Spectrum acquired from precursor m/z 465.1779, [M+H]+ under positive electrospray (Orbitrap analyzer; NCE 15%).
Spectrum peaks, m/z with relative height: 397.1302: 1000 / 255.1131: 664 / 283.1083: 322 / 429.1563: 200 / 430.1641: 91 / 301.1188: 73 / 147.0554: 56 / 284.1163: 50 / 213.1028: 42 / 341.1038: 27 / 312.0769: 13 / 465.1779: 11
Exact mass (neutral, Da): 464.1696. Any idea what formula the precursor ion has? C24H25N4O6+. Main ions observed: 397.1302 C23H17N4O3+; 283.1083 C16H15N2O3+; 255.1131 C15H15N2O2+. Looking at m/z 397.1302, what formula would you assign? C23H17N4O3+. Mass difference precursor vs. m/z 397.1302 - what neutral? CH8O3. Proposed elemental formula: C24H24N4O6. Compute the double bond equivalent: 15. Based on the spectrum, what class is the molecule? Amino acids, peptides, and analogues. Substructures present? ester, lactam, alcohol, methoxy, benzene ring, pyrimidine. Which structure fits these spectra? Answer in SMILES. C(CC1(O)c2ccccc2N2C(=O)C(C)(C)N(O)C21)(C(=O)OC)n1cnc2ccccc2c1=O. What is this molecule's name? Tryptoquivaline R.
